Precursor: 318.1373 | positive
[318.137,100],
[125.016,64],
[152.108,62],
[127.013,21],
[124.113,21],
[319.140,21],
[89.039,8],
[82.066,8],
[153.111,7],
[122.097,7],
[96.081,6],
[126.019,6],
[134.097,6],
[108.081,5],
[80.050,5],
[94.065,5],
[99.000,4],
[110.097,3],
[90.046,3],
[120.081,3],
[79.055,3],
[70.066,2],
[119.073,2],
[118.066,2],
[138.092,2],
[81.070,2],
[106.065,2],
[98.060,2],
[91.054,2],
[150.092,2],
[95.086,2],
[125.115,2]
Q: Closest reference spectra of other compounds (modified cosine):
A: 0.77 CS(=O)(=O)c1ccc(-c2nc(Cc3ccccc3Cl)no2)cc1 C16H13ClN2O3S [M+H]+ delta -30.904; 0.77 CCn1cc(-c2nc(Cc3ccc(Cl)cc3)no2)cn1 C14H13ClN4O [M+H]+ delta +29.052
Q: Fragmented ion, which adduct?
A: [M+H]+
Q: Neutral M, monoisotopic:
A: 317.1295
Q: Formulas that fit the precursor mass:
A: C14H23NO5S (+1.0 ppm), C17H20ClN3O (+1.7 ppm), C7H21ClFN9S (-4.1 ppm), C10H25ClN3O4P (+9.2 ppm); 42 CHNOPSFCl formulas within 10 ppm
Q: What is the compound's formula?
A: C17H20ClN3O
Q: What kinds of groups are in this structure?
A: tertiary amine, benzene ring, piperidine, aryl chloride
Q: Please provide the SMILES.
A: Clc1ccc(Cc2noc(C3CCN(C4CC4)CC3)n2)cc1
Q: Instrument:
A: Bruker timsTOF Pro 2
Q: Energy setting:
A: stepped 20/40/60 eV
Q: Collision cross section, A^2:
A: 170.0
